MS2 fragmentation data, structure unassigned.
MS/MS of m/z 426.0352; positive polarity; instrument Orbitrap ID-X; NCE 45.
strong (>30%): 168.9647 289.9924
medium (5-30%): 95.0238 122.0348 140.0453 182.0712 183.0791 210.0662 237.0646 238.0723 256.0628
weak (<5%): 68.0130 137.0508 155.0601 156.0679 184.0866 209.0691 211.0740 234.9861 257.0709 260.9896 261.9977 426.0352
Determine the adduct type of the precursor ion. [M+H]+. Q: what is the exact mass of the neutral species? 425.0288. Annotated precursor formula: C19H14BrFN5O+. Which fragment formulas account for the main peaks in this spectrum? 238.0723 C12H8N5O+, 183.0791 C11H9N3+, 168.9647 C7H6Br+. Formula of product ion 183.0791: C11H9N3+. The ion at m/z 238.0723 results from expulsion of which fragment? C7H6BrF. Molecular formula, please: C19H13BrFN5O. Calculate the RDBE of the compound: 15. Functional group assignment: aniline nitrogen; benzene ring; pyrimidine; aryl fluoride; aryl bromide. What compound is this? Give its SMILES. Fc1ccccc1-c1noc(-c2cncnc2NCc2ccccc2Br)n1.
